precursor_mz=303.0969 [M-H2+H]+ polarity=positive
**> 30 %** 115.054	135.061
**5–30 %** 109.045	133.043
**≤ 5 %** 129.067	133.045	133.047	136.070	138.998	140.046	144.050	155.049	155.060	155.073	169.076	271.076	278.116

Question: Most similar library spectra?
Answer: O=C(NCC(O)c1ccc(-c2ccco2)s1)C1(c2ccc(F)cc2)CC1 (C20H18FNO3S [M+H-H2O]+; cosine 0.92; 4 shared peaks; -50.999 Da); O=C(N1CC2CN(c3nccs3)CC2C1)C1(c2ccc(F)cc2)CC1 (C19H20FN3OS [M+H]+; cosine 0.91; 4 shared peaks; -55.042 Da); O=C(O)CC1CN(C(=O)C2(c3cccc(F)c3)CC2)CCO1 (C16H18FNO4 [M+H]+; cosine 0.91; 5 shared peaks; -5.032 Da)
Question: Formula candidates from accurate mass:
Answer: C12H20ClF3O3 (-0.1 ppm), C16H17FN2OS (+2.3 ppm), C13H21O6P (-7.6 ppm); 49 CHNOPSFCl formulas within 10 ppm
Question: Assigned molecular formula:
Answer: C16H17FN2OS
Question: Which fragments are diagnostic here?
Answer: 109.045 = fluorobenzyl
Question: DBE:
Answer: 9
Question: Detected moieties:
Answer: amide, benzene ring, thiazole, aryl fluoride
Question: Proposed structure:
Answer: c1(NC(=O)C2(c3ccc(F)cc3)CC2)nc(C(C)C)cs1
Question: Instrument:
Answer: Bruker timsTOF Pro 2
Question: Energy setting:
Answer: 40 eV
Question: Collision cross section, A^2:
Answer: 167.3
